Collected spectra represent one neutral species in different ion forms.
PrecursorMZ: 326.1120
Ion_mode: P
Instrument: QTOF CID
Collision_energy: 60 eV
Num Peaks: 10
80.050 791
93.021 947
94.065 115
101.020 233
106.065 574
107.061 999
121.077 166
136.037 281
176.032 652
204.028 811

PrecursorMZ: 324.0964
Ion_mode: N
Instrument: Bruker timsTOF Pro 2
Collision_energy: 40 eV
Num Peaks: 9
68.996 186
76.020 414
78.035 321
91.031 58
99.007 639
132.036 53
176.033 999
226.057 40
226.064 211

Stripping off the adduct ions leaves 325.1047 from 326.1120 as [M+H]+, 325.1037 from 324.0964 as [M-H]-.
What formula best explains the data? C15H14F3N3O2
Assign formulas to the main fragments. from the [M-H]- precursor, 226.064 C12H8N3O2-, 176.033 C7H5F3NO-, 99.007 C2H2F3O-, 78.035 C5H4N-, 68.996 CF3-
In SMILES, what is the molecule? C(C)(NC(=O)c1ccc(OCC(F)(F)F)nc1)c1ccncc1
